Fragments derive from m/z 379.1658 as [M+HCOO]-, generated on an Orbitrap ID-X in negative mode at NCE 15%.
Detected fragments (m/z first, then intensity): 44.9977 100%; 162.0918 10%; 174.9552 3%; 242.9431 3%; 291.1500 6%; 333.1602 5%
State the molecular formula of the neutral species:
C21H22N2O2
Neutral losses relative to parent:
CH2O2 (formic acid from the adduct) to 333.1602
From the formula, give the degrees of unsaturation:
12
Proposed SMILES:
CC(=O)N1C=Cc2ccccc2C1CC(=O)NC(C)c1ccccc1
